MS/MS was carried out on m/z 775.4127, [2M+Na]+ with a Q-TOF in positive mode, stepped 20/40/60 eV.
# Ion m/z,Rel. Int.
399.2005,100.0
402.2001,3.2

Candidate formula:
C19H28N4O4
Fragmentation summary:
399.2005 C19H28N4NaO4+
